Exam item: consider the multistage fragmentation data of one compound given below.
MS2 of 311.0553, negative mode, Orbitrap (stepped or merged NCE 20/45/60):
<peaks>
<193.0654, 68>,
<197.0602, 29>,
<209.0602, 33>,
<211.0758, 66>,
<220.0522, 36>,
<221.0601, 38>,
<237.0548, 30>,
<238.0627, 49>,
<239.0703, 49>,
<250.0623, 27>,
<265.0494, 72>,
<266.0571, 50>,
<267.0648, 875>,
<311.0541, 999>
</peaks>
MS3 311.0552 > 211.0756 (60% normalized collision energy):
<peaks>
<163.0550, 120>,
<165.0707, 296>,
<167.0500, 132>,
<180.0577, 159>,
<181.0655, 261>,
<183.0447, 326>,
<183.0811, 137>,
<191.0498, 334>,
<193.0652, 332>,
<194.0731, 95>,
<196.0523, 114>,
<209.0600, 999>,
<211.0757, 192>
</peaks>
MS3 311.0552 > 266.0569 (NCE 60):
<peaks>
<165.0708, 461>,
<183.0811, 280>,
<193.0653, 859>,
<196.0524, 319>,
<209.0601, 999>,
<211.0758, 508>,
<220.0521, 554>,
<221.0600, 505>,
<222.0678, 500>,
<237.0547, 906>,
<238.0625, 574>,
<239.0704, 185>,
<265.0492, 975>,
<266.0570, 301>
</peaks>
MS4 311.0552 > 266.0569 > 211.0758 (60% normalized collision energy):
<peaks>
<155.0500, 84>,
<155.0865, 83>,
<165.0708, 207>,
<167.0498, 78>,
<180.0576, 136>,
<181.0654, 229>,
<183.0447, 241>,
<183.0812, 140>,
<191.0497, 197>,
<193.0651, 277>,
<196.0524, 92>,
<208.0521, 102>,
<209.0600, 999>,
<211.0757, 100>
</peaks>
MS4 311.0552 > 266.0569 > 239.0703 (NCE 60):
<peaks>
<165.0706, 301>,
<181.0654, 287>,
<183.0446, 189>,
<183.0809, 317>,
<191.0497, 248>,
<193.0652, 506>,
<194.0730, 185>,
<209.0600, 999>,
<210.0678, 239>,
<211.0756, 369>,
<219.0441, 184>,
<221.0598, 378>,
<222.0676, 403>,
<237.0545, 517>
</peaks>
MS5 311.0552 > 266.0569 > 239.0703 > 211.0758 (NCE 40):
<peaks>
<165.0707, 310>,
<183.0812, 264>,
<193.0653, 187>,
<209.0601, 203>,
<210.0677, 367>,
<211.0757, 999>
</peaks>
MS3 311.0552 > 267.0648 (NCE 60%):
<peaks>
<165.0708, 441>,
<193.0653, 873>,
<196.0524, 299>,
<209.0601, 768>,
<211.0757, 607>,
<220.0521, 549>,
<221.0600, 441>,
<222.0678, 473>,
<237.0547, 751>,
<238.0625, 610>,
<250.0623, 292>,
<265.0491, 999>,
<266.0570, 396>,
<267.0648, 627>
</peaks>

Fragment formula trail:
C17H11O6- -(CHO2)-> C16H10O4-
C17H11O6- -(CO2)-> C16H11O4-
1. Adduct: [M-H]-
2. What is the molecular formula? C17H12O6
3. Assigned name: KS IV
4. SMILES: O=C(O)c1cc(-c2ccc(O)c(O)c2)c2cc(O)c(O)cc2c1
